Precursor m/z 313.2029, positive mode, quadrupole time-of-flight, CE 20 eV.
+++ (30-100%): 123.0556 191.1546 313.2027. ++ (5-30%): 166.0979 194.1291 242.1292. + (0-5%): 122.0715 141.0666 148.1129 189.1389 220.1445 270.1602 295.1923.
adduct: [M+H]+
neutral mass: 312.1950
precursor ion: C18H25N4O+
fragments: 242.1292 C14H16N3O+, 194.1291 C10H16N3O+, 191.1546 C12H19N2+, 166.0979 C8H12N3O+, 123.0556 C6H7N2O+
formula: C18H24N4O
rdbe: 9
groups: amide; aniline nitrogen; benzene ring; piperazine; imidazole
smiles: CCC1CN(c2ccccc2)CCN1C(=O)c1nc(C)[nH]c1C
